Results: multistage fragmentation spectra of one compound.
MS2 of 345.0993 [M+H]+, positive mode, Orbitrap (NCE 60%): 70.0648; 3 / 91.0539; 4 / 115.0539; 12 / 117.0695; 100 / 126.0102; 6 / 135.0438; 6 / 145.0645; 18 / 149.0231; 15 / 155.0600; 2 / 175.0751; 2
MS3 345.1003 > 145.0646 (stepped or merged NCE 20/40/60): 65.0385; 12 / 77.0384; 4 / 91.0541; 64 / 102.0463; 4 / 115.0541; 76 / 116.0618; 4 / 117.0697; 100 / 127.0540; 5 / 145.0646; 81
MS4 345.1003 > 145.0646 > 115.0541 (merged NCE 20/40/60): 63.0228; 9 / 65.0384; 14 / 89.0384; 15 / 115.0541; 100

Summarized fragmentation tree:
C18H18ClN2O3+ -(C8H9ClN2O2)-> C10H9O+ -(CH2O)-> C9H7+
FORMULA: C18H17ClN2O3
SMILES: O=C(Nc1ccccc1Cl)N1CCC(c2ccc3c(c2)OCO3)C1
